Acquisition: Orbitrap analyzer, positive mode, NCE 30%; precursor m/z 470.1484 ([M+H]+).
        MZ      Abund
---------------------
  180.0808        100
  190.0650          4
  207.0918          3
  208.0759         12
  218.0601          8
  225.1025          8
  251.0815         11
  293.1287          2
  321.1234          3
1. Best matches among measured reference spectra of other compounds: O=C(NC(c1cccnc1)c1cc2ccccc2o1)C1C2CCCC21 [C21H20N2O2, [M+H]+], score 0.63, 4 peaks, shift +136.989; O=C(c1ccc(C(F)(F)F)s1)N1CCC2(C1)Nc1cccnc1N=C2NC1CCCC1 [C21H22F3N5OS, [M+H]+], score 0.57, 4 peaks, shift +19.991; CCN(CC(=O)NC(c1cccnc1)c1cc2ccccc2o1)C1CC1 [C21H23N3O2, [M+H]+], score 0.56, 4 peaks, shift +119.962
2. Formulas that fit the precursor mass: C15H26ClF2N9S2 (+0.4 ppm), C14H33ClN3O8PS (-0.7 ppm), C16H26Cl2FN7O4 (+0.8 ppm), C22H20F5N3O3 (-2.9 ppm), C30H19N3O3 (-3.2 ppm); 151 CHNOPSFCl formulas within 5 ppm
3. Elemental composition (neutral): C22H20F5N3O3
4. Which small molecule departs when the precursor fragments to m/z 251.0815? C7H10F5NO
5. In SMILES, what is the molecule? c1ccc2c(c1)NC(=O)C(NC(=O)C(C)(C)C(=O)NCC(F)(F)C(F)(F)F)c1ccccc1-2
